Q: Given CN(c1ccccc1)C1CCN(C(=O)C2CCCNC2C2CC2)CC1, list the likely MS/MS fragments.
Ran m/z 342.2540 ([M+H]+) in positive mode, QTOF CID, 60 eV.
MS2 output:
strong (>30%): 132.0819 [C9H10N+] 189.1033 [C11H13N2O+] 124.1132 [C8H14N+] 146.0977 [C10H12N+] 82.0661 [C5H8N+] 112.0766 [C6H10NO+] 84.0816 [C5H10N+]
Ion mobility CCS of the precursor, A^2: 189.9
